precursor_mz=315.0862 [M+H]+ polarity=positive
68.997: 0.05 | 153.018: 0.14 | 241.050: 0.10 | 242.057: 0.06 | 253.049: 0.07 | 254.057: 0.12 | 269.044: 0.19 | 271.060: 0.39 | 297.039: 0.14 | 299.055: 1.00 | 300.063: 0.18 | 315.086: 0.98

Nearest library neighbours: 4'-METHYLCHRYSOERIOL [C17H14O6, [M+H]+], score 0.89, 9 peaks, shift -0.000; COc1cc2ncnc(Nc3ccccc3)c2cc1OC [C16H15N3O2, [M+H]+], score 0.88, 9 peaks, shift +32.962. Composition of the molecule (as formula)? C17H14O6. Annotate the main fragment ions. 300.063 C16H12O6+, 299.055 C16H11O6+, 271.060 C15H11O5+, 269.044 C15H9O5+, 153.018 C7H5O4+. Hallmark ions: 153.018 = flavonoid A-ring RDA ion (1,3A+). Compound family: Flavonoids. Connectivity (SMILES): COc1cc(O)c2c(=O)cc(-c3ccc(O)c(OC)c3)oc2c1. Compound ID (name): Velutin. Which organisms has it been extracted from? Lethedon tannensis, Artemisia gmelinii, Vernonanthura nudiflora, Chromolaena meridensis and 10 more. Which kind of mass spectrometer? Orbitrap ID-X, MSn scans merged into one pseudo-MS2. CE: stepped or merged NCE 20/40/45/60.
